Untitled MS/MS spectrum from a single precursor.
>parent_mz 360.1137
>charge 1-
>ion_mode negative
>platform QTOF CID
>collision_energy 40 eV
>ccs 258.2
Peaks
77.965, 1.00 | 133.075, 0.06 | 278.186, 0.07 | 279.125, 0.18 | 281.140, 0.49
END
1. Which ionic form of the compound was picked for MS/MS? [M-H]-
2. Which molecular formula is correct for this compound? C16H19N5O3S
3. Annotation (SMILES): Cn1cc(C2CC2C(=O)Nc2ccc3c(c2)N(S(N)(=O)=O)CC3)cn1
